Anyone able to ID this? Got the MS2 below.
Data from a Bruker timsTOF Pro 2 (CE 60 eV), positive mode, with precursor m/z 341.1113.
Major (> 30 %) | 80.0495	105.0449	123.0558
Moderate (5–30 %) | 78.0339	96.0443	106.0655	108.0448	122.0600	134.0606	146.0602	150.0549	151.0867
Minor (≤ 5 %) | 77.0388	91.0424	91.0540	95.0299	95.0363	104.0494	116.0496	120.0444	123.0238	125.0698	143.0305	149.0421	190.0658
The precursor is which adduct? [M+H]+
Candidate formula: C16H15F3N2O3
Give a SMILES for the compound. c1(CNC(=O)C(C)Oc2ccccc2C(F)(F)F)ccnc(O)c1
